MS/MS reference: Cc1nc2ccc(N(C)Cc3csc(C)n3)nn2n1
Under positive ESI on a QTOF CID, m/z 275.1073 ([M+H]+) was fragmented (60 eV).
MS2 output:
70.9961 6
79.0298 5
94.0406 5
108.0561 5
134.0594 6
135.0673 45
162.0783 100
164.0937 7
